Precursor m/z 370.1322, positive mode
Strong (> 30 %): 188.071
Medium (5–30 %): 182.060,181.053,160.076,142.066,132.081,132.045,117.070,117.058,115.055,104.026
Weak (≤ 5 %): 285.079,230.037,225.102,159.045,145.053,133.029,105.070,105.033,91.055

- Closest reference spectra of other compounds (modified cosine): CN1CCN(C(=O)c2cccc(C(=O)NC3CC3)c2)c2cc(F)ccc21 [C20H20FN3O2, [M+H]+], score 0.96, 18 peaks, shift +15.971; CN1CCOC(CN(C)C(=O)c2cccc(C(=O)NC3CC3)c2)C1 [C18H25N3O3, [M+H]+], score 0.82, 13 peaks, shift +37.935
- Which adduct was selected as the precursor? [M+H]+
- Formulas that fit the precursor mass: C20H20ClN3O2 (+1.4 ppm), C14H20F4N3O2P (+5.4 ppm), C16H26Cl2FNO3 (-6.6 ppm), C10H23ClF3N5O2S (+9.8 ppm); 93 CHNOPSFCl formulas within 10 ppm
- Neutral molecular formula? C20H20ClN3O2
- Deduced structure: CN1CCN(C(=O)c2cccc(C(=O)NC3CC3)c2)c2cc(Cl)ccc21
- What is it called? 3-(7-chloro-4-methyl-1,2,3,4-tetrahydroquinoxaline-1-carbonyl)-N-cyclopropylbenzamide
- Instrument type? Bruker timsTOF Pro 2
- Collision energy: 40 eV
- CCS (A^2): 183.5
